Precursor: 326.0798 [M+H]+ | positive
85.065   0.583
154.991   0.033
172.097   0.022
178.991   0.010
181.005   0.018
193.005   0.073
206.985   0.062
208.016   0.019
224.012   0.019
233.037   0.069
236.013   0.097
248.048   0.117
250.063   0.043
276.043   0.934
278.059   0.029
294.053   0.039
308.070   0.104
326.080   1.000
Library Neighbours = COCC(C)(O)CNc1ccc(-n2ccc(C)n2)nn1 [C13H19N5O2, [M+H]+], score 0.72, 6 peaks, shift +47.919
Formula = C15H16ClNO5
Fragments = 308.070 C15H15ClNO4+; 276.043 C14H11ClNO3+; 248.048 C13H11ClNO2+; 236.013 C11H7ClNO3+; 85.065 C5H9O+
Neutral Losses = H2O (water) to 308.070
Groups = amide; alcohol; methoxy; benzene ring; aryl chloride
Smiles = COCC(C)(O)CNC(=O)c1cc(=O)c2cc(Cl)ccc2o1
Instrument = Bruker timsTOF Pro 2
Collision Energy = 20 eV
Ccs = 176.3
